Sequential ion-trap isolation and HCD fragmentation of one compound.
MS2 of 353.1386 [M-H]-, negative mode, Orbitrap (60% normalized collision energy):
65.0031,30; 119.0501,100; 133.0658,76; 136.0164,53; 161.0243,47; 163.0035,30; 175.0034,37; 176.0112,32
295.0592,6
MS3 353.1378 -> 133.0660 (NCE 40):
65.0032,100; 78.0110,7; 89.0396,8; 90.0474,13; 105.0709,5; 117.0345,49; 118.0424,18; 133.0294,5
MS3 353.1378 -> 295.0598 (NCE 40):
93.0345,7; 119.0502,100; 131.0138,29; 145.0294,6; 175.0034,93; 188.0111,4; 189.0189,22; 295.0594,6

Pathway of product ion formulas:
C21H21O5- -(C12H12O4)-> C9H9O-
C21H21O5- -(C4H10)-> C17H11O5-
{"formula": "C21H22O5", "smiles": "c1cc(OC)ccc1C1CC(=O)c2c(cc(O)c(CC=C(C)C)c2O)O1"}
